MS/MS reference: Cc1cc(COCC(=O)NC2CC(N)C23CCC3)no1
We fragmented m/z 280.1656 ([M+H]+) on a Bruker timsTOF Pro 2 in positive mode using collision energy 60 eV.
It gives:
strong (>30%): 77.0386 [C6H5+] 91.0537 [C7H7+] 96.0446 [C5H6NO+]
medium (5-30%): 67.0405 [C4H5N+] 78.0474 [C6H6+] 79.0546 [C6H7+] 82.0648 [C5H8N+] 83.0855 [C6H11+] 94.0650 [C6H8N+] 95.0747 [C6H9N+]
weak (<5%): 69.0563 [C4H7N+] 78.0341 [C5H4N+] 81.0695 [C6H9+] 93.0697 [C7H9+] 108.0808 [C7H10N+]
Ion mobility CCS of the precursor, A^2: 166.4
